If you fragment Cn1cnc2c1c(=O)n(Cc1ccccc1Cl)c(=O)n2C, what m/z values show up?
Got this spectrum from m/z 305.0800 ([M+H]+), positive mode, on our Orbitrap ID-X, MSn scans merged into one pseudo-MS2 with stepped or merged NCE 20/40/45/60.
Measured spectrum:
125.0151 : 100
305.0795 : 82
138.0659 : 33
89.0385 : 31
42.0338 : 22
193.0719 : 17
98.9995 : 16
90.0463 : 14
110.0710 : 14
63.0228 : 12
72.9838 : 10
